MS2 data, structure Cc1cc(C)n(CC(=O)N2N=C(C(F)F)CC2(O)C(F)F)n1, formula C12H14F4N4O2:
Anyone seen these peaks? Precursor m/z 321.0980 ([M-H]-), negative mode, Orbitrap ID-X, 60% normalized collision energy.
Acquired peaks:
**Moderate (5 to 30%)** 41.9980 / 69.0140 / 97.0089 / 135.0557 / 147.0168
**Intense (over 30%)** 49.0078 / 77.0026 / 95.0608 / 116.0072 / 117.0150
